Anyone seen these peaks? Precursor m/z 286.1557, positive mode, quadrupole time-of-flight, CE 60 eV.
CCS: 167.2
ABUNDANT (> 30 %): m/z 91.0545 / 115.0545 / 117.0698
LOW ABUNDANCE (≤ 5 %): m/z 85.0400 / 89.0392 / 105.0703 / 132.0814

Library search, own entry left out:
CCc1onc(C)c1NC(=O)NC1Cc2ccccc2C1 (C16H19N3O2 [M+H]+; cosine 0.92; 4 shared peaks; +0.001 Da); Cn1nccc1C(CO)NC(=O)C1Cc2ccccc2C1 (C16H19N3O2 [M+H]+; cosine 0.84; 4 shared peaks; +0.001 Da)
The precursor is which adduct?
[M+H]+
Neutral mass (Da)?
285.1477
Formulas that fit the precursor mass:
C9H19N9S (0.0 ppm), C16H19N3O2 (+2.4 ppm), C14H24NO3P (-3.4 ppm), C11H25FNO4P (-7.4 ppm); 20 CHNOPSFCl formulas within 10 ppm
Q: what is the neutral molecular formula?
C16H19N3O2
Write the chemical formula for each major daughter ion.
117.0698 C9H9+, 115.0545 C9H7+, 91.0545 C7H7+
Molecular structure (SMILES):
c1ccc2c(c1)CC(NC1COCC1Oc1cn[nH]c1)C2
